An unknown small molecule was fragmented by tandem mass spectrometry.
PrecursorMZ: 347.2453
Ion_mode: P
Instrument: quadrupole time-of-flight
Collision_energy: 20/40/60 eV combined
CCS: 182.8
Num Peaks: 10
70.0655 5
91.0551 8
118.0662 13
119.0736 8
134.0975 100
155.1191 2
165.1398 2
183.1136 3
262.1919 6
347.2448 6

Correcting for [M+H]+, the parent compound comes out at 347.2453 - 1.0073 = 346.2380 Da.
Candidates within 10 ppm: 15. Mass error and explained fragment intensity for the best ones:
C19H30N4O2 +3.3 ppm, 96%
C12H27FN10O +7.8 ppm, 91%
C24H30N2 -8.3 ppm, 92%
C24H30N2 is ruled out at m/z 183.1136, a fragment that C19H30N4O2 explains as C9H15N2O2+.
Most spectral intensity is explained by C19H30N4O2; it sits at +3.3 ppm with RDBE 7.
MS2 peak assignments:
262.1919 C15H24N3O+, loss of C4H7NO
134.0975 C9H12N+, loss of C10H19N3O2
119.0736 C8H9N+, loss of C11H22N3O2
118.0662 C8H8N+, loss of C11H23N3O2
91.0551 C7H7+, loss of C12H24N4O2; benzyl/tropylium
70.0655 C4H8N+, loss of C15H23N3O2; pyrrolinium (proline/pyrrolidine immonium)
Which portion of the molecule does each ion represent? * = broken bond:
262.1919 *N1CCCC1C(=O)N(C)Cc1ccccc1N(C)C
134.0975 *Cc1ccccc1N(C)C
119.0736 *c1ccccc1N(C)C
118.0662 *c1ccccc1N(C)C
What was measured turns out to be CC(C)NC(=O)N1CCCC1C(=O)N(C)Cc1ccccc1N(C)C, i.e. C19H30N4O2.
